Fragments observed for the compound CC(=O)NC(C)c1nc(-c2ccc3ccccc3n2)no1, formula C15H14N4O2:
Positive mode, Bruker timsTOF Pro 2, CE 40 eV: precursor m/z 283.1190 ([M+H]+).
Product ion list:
101.039/0.022
128.050/1.000
155.061/0.445
170.072/0.301
198.067/0.351
